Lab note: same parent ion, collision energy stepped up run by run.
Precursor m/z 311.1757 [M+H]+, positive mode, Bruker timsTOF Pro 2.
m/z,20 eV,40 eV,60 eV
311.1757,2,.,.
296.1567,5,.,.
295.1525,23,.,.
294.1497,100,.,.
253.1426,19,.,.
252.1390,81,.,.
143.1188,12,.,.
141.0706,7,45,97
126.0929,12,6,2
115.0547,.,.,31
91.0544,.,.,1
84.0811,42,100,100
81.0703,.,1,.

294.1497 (C19H20NO2+) rules the low-energy spectrum, and 84.0811 (C5H10N+) rules the high-energy one.
1. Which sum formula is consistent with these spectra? C19H22N2O2
2. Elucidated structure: C(N)(=O)CC1CCCCN1C(=O)Cc1cccc2ccccc12
